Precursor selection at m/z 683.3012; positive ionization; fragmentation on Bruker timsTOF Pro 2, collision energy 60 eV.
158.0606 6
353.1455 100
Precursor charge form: [2M+Na]+
Formula: C16H21F3N2O2
Double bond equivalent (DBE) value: 6
Molecular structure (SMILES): CC(C)(CNC(=O)C(C)(C)c1cccc(C(F)(F)F)c1)C(N)=O
